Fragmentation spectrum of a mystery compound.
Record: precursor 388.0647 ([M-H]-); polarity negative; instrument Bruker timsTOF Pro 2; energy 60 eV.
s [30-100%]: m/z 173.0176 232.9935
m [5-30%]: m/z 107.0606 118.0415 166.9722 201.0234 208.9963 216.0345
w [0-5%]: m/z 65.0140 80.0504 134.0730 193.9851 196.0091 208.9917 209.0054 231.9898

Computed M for [M-H]-: 388.0647 + 1.0073 = 389.0720
Of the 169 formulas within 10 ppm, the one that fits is C17H16ClN5O2S (+1.7 ppm, RDBE 12).
Consistent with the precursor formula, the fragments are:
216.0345 C9H6N5S-, loss of C8H9ClO2
208.9963 C9H6ClN2S-, loss of C8H9N3O2
193.9851 C9H5ClNS-, loss of C8H10N4O2
173.0176 C9H5N2S-, loss of C8H10ClN3O2
118.0415 C6H4N3-, loss of C11H11ClN2O2S
107.0606 C6H7N2-, loss of C11H8ClN3O2S
Substructure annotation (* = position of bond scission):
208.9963 *Nc1nc(-c2ccccc2Cl)cs1
193.9851 *c1nc(-c2ccccc2Cl)cs1
173.0176 *Nc1nc(-c2ccccc2*)cs1
With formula C17H16ClN5O2S, the structure that explains the spectrum is CC1(Cn2cc(C(=O)Nc3nc(-c4ccccc4Cl)cs3)nn2)COC1.
